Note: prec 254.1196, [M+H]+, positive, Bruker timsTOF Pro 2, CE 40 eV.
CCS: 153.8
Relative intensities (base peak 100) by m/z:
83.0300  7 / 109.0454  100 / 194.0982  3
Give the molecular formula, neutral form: C13H16FNO3. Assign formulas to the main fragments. 194.0982 C11H13FNO+, 109.0454 C7H6F+. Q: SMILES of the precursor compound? COC(=O)C1CC(O)CN1Cc1cccc(F)c1.
